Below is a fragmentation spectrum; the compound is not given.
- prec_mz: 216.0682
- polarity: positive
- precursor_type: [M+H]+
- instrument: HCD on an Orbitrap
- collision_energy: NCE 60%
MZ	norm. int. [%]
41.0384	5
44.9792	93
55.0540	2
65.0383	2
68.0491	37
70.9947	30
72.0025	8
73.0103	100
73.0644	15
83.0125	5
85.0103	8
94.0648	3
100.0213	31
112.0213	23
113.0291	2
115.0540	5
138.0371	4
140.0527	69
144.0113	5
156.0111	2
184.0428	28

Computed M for [M+H]+: 216.0682 - 1.0073 = 215.0609
Tolerance 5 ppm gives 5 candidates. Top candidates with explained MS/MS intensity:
C10H6FN5 +0.9 ppm, 12%
C7H15F2NS2 -2.2 ppm, 44%
C9H13NO3S -3.2 ppm, 99%
C7H7F2N5O -4.4 ppm, 19%
m/z 184.0428 -> C8H10NO2S+ (from C9H13NO3S); no match within C7H15F2NS2.
Scoring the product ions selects C9H13NO3S (mass error -3.2 ppm, RDBE 4).
Proposed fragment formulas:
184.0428 C8H10NO2S+, loss of methanol (CH4O)
144.0113 C5H6NO2S+, loss of C4H8O
140.0527 C7H10NS+, loss of C2H4O3
138.0371 C7H8NS+, loss of C2H6O3
100.0213 C4H6NS+, loss of C5H8O3
73.0644 C4H9O+, loss of C5H5NO2S
41.0384 C3H5+, loss of C6H9NO3S
Spectrum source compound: O(C)C(C)(C)c1nc(C)c(C(=O)O)s1, C9H13NO3S.
